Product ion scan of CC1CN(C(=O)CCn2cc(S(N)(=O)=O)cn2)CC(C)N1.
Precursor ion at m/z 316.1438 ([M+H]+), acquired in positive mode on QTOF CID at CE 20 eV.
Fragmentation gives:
Large (> 30 %): [316.1449 [C12H22N5O3S+] / 202.0290 [C6H8N3O3S+] / 169.1345 [C9H17N2O+]]
Medium (5–30 %): [299.1182 [C12H19N4O3S+]]
Small (≤ 5 %): [167.1188 [C9H15N2O+] / 152.1079 [C9H14NO+] / 115.1238 [C6H15N2+] / 112.0764 [C6H10NO+]]
